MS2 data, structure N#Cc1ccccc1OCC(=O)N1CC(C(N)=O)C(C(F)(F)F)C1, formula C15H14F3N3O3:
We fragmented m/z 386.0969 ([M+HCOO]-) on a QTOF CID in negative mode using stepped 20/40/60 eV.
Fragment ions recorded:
tall, above 30% of base peak	300.080 [C15H11FN3O3-], 185.036 [C10H5N2O2-], 280.073
medium, 5-30%	320.085 [C15H12F2N3O3-], 237.067 [C14H9N2O2-], 175.051 [C9H7N2O2-], 257.074, 118.030 [C7H4NO-]
CCS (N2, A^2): 180.6
